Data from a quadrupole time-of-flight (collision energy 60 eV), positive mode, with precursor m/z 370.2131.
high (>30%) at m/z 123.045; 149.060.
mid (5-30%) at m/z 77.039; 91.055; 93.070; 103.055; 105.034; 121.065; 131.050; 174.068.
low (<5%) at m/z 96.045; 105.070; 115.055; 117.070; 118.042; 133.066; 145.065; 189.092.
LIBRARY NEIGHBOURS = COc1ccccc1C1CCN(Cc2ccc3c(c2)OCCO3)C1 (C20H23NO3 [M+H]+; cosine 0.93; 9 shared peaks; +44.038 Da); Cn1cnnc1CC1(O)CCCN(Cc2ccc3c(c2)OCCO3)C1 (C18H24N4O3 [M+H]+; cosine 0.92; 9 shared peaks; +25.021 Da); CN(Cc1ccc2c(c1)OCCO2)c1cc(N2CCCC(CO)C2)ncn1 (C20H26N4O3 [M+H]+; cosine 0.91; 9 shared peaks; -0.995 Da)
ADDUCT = [M+H]+
NEUTRAL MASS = 369.2052
FORMULA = C21H27N3O3
SMILES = CN(C)Cc1cc(OC2CCN(Cc3ccc4c(c3)OCCO4)C2)ccn1
